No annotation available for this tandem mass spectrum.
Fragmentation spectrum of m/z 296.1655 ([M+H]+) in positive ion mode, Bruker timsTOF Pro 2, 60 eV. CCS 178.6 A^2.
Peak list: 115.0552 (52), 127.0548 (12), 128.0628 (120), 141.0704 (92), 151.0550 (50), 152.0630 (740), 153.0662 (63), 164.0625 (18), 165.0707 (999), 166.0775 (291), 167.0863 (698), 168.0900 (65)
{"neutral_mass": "295.1572", "precursor_ion": "C19H22NO2+", "fragments": "167.0863 C13H11+; 165.0707 C13H9+; 152.0630 C12H8+; 151.0550 C12H7+; 141.0704 C11H9+; 128.0628 C10H8+; 115.0552 C9H7+", "formula": "C19H21NO2", "rdbe": "10", "groups": "carboxylic acid, tertiary amine, benzene ring, piperidine", "smiles": "O=C(O)C1CCCN(Cc2ccc(-c3ccccc3)cc2)C1"}
